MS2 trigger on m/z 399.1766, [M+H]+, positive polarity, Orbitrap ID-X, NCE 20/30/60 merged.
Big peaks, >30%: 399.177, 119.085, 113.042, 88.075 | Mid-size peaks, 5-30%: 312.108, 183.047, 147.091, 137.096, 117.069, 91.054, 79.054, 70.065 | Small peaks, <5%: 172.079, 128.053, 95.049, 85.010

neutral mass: 398.1698
formula: C19H30N2O3S2
groups: tertiary amine; sulfonamide; thioether; benzene ring; morpholine
smiles: Cc1cc(C)c(S(=O)(=O)NCC2(N3CCOCC3)CCSCC2)cc1C
